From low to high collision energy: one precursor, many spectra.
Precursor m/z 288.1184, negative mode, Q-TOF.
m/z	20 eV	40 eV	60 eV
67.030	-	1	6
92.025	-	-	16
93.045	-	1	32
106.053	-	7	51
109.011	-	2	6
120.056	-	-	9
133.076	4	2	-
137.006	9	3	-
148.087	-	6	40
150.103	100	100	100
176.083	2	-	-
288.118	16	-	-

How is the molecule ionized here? [M-H]-
Label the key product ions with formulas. 150.103 C8H12N3-, 148.087 C8H10N3-, 106.053 C6H6N2-, 93.045 C5H5N2-, 92.025 C4H2N3-
Elemental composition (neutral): C15H19N3OS
Which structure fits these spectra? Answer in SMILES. c1(C)ccc(CC(=O)N2CCCCC2c2ncc[nH]2)s1
